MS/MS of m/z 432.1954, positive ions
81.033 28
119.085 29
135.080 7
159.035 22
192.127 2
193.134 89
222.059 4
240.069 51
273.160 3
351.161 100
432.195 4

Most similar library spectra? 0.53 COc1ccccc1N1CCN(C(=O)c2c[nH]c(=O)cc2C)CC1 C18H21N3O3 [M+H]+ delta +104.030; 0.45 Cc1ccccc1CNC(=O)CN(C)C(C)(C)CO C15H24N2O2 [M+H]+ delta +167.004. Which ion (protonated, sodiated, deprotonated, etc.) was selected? [M+H]+. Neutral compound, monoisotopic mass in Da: 431.1879. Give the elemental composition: C22H29N3O4S. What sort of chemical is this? Organooxygen compounds / Ethers. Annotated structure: O=C(C[S+]([O-])Cc1ccco1)NCC=CCOc1cc(CN2CCCCC2)ccn1. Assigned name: lafutidine. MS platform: Orbitrap ID-X. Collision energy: NCE 20%.
